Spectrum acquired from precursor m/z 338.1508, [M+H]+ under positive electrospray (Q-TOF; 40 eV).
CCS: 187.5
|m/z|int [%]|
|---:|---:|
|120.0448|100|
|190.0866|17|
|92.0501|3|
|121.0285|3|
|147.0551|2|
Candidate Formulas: C8H22ClF2N7O3 (-1.6 ppm), C19H19N3O3 (+2.6 ppm), C11H20F5N3O3 (+3.1 ppm), C10H24N7O2PS (-4.3 ppm), C11H23N5O5S (+4.5 ppm); 49 CHNOPSFCl formulas within 10 ppm
Formula: C19H19N3O3
Precursor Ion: C19H20N3O3+
Fragments: 190.0866 C11H12NO2+; 120.0448 C7H6NO+; 92.0501 C6H6N+
Rdbe: 12
Groups: amide, lactam, benzene ring
Smiles: c1cccc2c1NC(=O)CN2C(=O)c1ccc(NC(=O)CCC)cc1
